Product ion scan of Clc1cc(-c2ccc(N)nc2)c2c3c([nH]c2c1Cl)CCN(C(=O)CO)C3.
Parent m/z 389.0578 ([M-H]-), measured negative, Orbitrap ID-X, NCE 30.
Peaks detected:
ion 72.0089: 2 (C2H2NO2-), ion 74.0245: 60 (C2H4NO2-), ion 302.0244: 100 (C15H10Cl2N3-), ion 304.0403: 2 (C15H12Cl2N3-), ion 314.0244: 75 (C16H10Cl2N3-), ion 316.0398: 4, ion 389.0560: 29 (C18H15Cl2N4O2-)
